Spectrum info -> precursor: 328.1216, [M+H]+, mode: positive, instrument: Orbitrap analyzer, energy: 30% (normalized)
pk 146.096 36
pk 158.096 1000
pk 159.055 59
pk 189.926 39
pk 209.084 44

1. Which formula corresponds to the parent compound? C18H18ClN3O
2. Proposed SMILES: N(Cc1ccc2c(c1)cc(C)n2C)C(=O)Nc1ccc(Cl)cc1
